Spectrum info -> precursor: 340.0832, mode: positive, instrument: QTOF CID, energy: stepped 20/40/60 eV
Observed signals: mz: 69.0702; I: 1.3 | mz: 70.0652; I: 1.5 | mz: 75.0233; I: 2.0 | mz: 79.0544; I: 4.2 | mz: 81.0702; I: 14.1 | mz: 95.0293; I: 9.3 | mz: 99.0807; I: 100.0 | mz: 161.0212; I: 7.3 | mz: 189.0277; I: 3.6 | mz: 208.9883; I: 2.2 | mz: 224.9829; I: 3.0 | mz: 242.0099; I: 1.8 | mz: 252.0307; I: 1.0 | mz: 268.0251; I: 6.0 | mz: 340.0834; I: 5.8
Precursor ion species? [M+H]+. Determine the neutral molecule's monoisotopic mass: 339.0752. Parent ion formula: C13H17F3NO4S+. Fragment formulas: 268.0251 C9H9F3NO3S+, 224.9829 C7H4F3O3S+, 161.0212 C7H4F3O+, 99.0807 C6H11O+, 81.0702 C6H9+, 79.0544 C6H7+. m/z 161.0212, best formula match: C7H4F3O+. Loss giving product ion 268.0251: C4H8O. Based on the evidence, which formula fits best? C13H16F3NO4S. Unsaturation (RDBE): 5. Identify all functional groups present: sulfonamide; benzene ring; trifluoromethyl. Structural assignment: CC(NS(=O)(=O)c1cccc(OC(F)(F)F)c1)C1CCCO1.
